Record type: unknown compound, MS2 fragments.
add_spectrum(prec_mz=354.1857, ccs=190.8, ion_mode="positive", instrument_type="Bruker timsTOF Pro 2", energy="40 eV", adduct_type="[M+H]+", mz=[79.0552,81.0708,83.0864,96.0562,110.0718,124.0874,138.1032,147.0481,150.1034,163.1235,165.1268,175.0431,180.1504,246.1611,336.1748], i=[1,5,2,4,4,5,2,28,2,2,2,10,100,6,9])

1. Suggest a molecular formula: C17H27N3O3S
2. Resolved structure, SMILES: CC1(C)C(c2cc(NC(=O)CC3CCCS(=O)(=O)C3)[nH]n2)C1(C)C
